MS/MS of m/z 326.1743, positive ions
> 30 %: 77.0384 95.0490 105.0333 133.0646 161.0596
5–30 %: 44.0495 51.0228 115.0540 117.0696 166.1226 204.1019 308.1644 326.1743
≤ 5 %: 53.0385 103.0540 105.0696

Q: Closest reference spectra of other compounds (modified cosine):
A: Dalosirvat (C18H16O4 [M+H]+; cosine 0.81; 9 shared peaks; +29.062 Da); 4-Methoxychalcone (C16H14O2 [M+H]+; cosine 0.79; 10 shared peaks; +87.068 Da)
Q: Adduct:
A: [M+H]+
Q: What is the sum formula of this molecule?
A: C20H23NO3
Q: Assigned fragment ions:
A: 204.1019 C12H14NO2+, 166.1226 C10H16NO+, 161.0596 C10H9O2+, 133.0646 C9H9O+, 115.0540 C9H7+, 105.0333 C7H5O+, 77.0384 C6H5+, 44.0495 C2H6N+
Q: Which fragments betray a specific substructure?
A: 105.0333 = benzoyl, 77.0384 = phenyl
Q: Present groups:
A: amide, ketone, benzene ring
Q: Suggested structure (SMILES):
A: O=C(CCC(=O)NCCOc1c(C)cccc1C)c1ccccc1
Q: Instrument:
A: Orbitrap ID-X, MSn scans merged into one pseudo-MS2
Q: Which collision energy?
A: merged NCE 15/20/40/60
